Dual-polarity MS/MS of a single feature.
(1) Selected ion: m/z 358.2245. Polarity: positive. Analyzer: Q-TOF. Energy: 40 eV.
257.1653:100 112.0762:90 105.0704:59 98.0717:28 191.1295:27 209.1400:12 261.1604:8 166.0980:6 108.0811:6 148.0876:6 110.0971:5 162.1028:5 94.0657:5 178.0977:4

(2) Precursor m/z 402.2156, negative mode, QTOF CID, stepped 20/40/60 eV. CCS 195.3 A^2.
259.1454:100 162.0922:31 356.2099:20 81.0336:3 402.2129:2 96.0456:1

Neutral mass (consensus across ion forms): 357.2172 from 358.2245 as [M+H]+; 357.2174 from 402.2156 as [M+HCOO]-
- Elemental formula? C19H27N5O2
- Which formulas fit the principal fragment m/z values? from the [M+H]+ precursor, 257.1653 C16H21N2O+; 191.1295 C10H15N4+; 112.0762 C6H10NO+; 105.0704 C8H9+; 98.0717 C4H8N3+
- Propose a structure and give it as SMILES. Cc1ccccc1CNC(=O)CN1CCCC(O)(Cc2nncn2C)C1
